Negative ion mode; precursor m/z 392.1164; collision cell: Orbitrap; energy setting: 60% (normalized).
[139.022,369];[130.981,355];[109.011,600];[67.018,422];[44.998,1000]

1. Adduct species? [M+HCOO]-
2. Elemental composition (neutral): C18H21NO4S
3. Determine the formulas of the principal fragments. 139.022 C7H7OS-, 109.011 C6H5S-
